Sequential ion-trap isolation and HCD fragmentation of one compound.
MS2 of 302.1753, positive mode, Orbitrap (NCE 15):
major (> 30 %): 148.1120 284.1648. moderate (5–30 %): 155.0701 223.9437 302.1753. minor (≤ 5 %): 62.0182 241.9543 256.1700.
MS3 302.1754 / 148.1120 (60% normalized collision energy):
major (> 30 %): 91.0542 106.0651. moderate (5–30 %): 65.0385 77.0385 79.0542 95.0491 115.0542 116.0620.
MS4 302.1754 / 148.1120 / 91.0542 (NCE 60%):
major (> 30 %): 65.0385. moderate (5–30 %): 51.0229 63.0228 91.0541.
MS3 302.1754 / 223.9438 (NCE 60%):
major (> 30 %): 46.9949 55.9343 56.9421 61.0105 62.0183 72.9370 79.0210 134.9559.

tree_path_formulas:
C18H24NO3+, minus C8H10O3 gives C10H14N+, minus C3H7N gives C7H7+
Adduct: [M+H]+
Formula: C18H23NO3
Smiles: O=C(O)C1CCCCC1C(=O)Nc1cccc2c1CCCC2
